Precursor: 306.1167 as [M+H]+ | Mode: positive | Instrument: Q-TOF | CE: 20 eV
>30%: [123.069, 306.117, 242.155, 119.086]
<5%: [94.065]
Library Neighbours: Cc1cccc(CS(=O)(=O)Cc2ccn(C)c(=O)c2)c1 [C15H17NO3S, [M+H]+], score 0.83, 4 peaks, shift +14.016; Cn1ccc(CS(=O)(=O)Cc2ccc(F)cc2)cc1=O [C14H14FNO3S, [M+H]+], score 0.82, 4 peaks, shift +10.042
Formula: C16H19NO3S
Rdbe: 8
Smiles: Cc1ccc(C)c(CS(=O)(=O)Cc2ccn(C)c(=O)c2)c1
Name: 4-{[(2,5-dimethylphenyl)methanesulfonyl]methyl}-1-methyl-1,2-dihydropyridin-2-one
